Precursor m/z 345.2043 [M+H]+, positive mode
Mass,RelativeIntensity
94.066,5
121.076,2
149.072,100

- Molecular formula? C17H24N6O2
- Identify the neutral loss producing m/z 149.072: C9H16N4O
- Unsaturation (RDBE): 9
- Detected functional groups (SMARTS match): amide; alcohol; pyridine
- Candidate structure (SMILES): CN(C)c1ccc(C(=O)NCC2CC(c3nncn3C)CC2O)cn1
- MS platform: Bruker timsTOF Pro 2
- Energy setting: 40 eV
- CCS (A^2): 187.5
